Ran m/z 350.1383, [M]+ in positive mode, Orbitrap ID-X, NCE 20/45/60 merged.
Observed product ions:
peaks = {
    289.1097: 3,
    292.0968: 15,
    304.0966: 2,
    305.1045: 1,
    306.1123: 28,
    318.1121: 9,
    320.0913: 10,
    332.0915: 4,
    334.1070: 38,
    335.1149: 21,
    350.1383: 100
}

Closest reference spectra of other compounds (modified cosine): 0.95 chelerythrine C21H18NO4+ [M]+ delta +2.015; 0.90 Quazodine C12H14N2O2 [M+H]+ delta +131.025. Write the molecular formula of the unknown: C21H20NO4+. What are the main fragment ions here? 335.1149 C20H17NO4+; 334.1070 C20H16NO4+; 306.1123 C19H16NO3+. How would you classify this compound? Alkaloids and derivatives > Protoberberine alkaloids and derivatives. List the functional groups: methoxy, benzene ring, pyridine. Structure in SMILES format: COc1ccc2c(C)c3[n+](cc2c1OC)CCc1cc2c(cc1-3)OCO2. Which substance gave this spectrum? 13-Methylberberine. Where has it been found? Corydalis solida.
